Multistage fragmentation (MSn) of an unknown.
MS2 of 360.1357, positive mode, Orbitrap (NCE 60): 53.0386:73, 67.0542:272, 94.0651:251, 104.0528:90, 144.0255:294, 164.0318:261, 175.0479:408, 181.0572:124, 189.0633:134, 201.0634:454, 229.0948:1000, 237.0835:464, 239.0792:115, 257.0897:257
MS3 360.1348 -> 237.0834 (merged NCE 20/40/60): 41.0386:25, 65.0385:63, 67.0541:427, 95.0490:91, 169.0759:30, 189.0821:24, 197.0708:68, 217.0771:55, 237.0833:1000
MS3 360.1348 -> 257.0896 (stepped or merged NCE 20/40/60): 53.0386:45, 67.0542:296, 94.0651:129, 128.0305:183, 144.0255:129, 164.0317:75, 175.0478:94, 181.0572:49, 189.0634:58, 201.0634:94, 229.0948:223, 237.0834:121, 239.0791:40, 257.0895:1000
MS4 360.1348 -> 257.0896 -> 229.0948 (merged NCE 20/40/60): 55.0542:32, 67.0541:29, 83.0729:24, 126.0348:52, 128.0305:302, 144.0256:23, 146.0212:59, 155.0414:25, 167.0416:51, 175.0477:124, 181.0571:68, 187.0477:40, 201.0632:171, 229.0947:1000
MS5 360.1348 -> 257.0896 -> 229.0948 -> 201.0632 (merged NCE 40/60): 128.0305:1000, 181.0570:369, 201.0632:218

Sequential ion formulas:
C16H21F3N3OS+ -(C4H10FNS)-> C12H11F2N2O+
C16H21F3N3OS+ -(C4H9NS)-> C12H12F3N2O+ -(CO)-> C11H12F3N2+ -(C2H4)-> C9H8F3N2+
Adduct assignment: [M+H]+. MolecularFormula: C16H20F3N3OS. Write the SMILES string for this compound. O=C(C1CCCN(c2ncccc2C(F)(F)F)C1)N1CCSCC1.
